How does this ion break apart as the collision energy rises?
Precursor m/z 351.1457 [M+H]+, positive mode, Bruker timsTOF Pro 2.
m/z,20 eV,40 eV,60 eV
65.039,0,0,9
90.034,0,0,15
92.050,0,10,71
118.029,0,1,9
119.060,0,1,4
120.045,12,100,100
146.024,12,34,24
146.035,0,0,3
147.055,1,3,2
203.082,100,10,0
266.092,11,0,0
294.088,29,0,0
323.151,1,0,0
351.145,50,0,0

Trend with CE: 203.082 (C11H11N2O2+) dominant early, 120.045 (C7H6NO+) dominant late.
FRAGMENTS: 294.088 C16H12N3O3+; 266.092 C15H12N3O2+; 203.082 C11H11N2O2+; 146.024 C8H4NO2+; 120.045 C7H6NO+; 92.050 C6H6N+; 90.034 C6H4N+
FORMULA: C19H18N4O3
NAME: 3-cyclopropyl-1-[4-(3-oxo-1,2,3,4-tetrahydroquinoxaline-1-carbonyl)phenyl]urea
SMILES: O=C1CN(C(=O)c2ccc(NC(=O)NC3CC3)cc2)c2ccccc2N1
